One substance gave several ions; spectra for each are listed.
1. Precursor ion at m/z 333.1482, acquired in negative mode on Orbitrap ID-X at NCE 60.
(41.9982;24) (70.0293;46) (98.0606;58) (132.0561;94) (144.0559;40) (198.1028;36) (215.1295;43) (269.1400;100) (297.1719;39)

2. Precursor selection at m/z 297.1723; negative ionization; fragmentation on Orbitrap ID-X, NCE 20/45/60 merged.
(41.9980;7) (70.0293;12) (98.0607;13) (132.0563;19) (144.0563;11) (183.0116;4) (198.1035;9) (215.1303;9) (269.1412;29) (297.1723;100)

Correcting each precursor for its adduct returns 298.1788 from 333.1482 as [M+Cl]-, 298.1796 from 297.1723 as [M-H]-.
{"formula": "C17H22N4O", "fragments": "from the [M-H]- precursor, 269.1412 C15H17N4O-; 144.0563 C8H6N3-; 132.0563 C7H6N3-; 98.0607 C5H8NO-; 70.0293 C3H4NO-", "smiles": "O=C(NC1CCN(c2nc3ccccc3[nH]2)CC1)C1CCC1"}
